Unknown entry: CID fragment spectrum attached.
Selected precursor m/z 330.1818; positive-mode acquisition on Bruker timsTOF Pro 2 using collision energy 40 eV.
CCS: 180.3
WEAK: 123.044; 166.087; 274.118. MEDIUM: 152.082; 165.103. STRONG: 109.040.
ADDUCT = [M+H-H2O]+
NEUTRAL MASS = 347.1845
PRECURSOR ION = C18H24N3O3+
FRAGMENTS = 165.103 C9H13N2O+, 152.082 C7H10N3O+, 123.044 C7H7O2+, 109.040 C5H5N2O+
FORMULA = C18H25N3O4
RDBE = 8
GROUPS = amide; carbamate; benzene ring; piperazine
SMILES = CCOC(=O)N1CCN(C(=O)CNC(=O)c2cc(C)cc(C)c2)CC1
NAME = ethyl 4-{2-[(3,5-dimethylphenyl)formamido]acetyl}piperazine-1-carboxylate
